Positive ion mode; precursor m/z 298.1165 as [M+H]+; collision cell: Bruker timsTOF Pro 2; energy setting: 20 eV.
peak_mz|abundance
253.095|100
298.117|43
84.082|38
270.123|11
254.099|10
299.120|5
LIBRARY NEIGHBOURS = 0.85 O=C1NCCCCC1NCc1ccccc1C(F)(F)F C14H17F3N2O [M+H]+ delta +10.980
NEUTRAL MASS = 297.1089
FORMULA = C14H14F3N3O
FRAGMENTS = 270.123 C13H15F3N3+, 253.095 C13H12F3N2+, 84.082 C5H10N+
GROUPS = lactam, aniline nitrogen, nitrile, benzene ring, trifluoromethyl
SMILES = FC(F)(F)c1cc(NC2CCCCNC2=O)ccc1C#N
NAME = 4-[(2-oxoazepan-3-yl)amino]-2-(trifluoromethyl)benzonitrile
